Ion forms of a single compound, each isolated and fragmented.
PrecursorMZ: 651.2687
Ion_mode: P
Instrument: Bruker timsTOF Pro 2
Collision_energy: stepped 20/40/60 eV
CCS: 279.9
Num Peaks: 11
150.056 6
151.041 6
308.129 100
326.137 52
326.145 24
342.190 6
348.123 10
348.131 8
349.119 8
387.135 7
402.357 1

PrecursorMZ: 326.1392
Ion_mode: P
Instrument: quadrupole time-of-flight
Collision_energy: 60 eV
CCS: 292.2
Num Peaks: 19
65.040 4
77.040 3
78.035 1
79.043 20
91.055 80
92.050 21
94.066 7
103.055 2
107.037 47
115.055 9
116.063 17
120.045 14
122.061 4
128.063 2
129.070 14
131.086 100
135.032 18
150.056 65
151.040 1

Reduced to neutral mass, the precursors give 325.1307 from 651.2687 as [2M+H]+; 325.1319 from 326.1392 as [M+H]+.
1. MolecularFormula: C19H19NO4
2. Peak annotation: from the [M+H]+ precursor, 150.056 C8H8NO2+; 131.086 C10H11+; 107.037 C6H5NO+; 92.050 C6H6N+; 91.055 C7H7+
3. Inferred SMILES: COc1cc(NC(=O)C2CCCc3ccccc32)ccc1C(=O)O
4. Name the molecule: 2-methoxy-4-(1,2,3,4-tetrahydronaphthalene-1-amido)benzoic acid
